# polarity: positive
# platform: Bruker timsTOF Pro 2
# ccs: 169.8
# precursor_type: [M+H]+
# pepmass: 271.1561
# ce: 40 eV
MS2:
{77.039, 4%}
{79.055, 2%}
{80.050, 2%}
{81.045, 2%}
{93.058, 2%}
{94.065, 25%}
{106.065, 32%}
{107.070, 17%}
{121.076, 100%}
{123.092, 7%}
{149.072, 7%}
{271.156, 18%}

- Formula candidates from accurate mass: C15H18N4O (+2.8 ppm), C9H20F2N4O3 (-5.6 ppm), C10H24FN2O3P (-7.5 ppm), C12H24F2O2S (+8.6 ppm), C12H22N4OS (-9.7 ppm); 16 CHNOPSFCl formulas within 10 ppm
- Formula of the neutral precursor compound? C15H18N4O
- In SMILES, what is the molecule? Cc1cnccc1CNC(=O)C1CCCc2[nH]ncc21
